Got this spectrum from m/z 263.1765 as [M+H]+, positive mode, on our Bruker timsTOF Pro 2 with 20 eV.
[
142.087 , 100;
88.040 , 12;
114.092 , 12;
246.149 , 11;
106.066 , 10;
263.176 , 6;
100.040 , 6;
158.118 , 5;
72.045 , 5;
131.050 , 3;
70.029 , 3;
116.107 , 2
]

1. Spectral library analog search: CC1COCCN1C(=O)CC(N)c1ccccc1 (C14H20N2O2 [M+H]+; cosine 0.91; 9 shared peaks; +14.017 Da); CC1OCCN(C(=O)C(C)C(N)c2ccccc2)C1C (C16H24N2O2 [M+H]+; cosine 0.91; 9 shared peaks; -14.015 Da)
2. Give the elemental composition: C15H22N2O2
3. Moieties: amide; primary amine; benzene ring; morpholine
4. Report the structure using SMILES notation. CCC1COCCN1C(=O)CC(N)c1ccccc1
